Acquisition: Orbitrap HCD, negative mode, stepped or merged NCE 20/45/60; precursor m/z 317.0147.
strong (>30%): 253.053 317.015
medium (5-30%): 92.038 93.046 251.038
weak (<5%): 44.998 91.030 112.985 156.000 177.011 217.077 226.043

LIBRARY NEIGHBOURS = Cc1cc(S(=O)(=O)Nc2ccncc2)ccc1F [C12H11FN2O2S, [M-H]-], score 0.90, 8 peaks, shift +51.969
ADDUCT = [M-H]-
FORMULA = C15H11ClN2O2S
SMILES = O=S(=O)(Nc1cccnc1)c1ccc(Cl)c2ccccc12
